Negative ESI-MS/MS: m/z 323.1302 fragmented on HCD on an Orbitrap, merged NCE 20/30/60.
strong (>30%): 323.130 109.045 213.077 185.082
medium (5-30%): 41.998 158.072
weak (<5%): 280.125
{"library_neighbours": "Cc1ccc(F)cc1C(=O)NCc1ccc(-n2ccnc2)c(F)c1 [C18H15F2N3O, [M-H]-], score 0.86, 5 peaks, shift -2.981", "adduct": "[M-H]-", "neutral_mass": "324.1386", "formula": "C18H17FN4O", "precursor_ion": "C18H16FN4O-", "fragments": "213.077 C11H9N4O-; 185.082 C10H9N4-; 158.072 C9H8N3-; 109.045 C7H6F-; 41.998 CNO-", "smiles": "Cn1nccc1-c1cncc(CNC(=O)Cc2ccc(F)cc2)c1"}
